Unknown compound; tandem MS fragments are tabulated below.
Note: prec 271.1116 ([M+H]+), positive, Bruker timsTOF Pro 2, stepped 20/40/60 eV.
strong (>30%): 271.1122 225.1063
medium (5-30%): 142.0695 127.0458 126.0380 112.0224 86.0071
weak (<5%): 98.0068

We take [M+H]+, so the intact neutral weighs 271.1116 - 1.0073 = 270.1043 Da.
Taking C12H18N2O3S from the 27 candidates at 10 ppm (+1.9 ppm error, RDBE 5).
Explained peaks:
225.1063 C11H17N2OS+, loss of formic acid (or H2O + CO) (CH2O2)
142.0695 C7H12NS+, loss of C5H7NO3
127.0458 C6H9NS+, loss of C6H10NO3
126.0380 C6H8NS+, loss of C6H11NO3
86.0071 C3H4NS+, loss of C9H15NO3
Which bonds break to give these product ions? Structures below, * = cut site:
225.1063 *C(CC)NC(=O)c1scnc1C(C)(C)C
142.0695 *c1scnc1C(C)(C)C
86.0071 *c1ncsc1*
The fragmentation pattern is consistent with O=C(NC(CC)C(=O)O)c1scnc1C(C)(C)C, formula C12H18N2O3S.
